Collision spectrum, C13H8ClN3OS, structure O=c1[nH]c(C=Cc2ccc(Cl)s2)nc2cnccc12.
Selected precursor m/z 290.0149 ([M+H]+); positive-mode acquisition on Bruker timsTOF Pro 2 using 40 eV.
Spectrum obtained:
picco 254.0387 int. 100 / picco 194.0720 int. 75 / picco 78.0338 int. 65 / picco 121.0400 int. 47 / picco 227.0275 int. 33 / picco 290.0154 int. 31 / picco 226.0447 int. 27 / picco 222.0665 int. 23
Collision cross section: 169.0
